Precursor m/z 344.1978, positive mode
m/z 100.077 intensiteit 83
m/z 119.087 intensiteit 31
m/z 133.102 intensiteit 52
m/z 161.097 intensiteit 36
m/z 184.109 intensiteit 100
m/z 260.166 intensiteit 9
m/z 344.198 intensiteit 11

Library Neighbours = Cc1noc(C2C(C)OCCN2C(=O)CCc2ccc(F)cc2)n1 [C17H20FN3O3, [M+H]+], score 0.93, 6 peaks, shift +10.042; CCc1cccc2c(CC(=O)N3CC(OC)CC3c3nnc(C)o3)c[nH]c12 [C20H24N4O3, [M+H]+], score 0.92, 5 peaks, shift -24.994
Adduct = [M+H]+
Neutral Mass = 343.1896
Candidate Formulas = C11H27ClFN7O2 (+1.9 ppm), C16H32ClF2NS (-2.0 ppm), C19H25N3O3 (+2.7 ppm), C12H30FN5OS2 (+8.6 ppm), C16H27ClFN5 (-9.8 ppm); 40 CHNOPSFCl formulas within 10 ppm
Formula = C19H25N3O3
Diagnostic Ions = 100.077 = methylene-morpholinium
Smiles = Cc1cc(C)cc(CCC(=O)N2CCOC(C)C2c2nc(C)no2)c1
Name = 3-(3,5-dimethylphenyl)-1-[(2R,3S)-2-methyl-3-(3-methyl-1,2,4-oxadiazol-5-yl)morpholin-4-yl]propan-1-one
Instrument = Bruker timsTOF Pro 2
Collision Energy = 20 eV
Ccs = 174.2
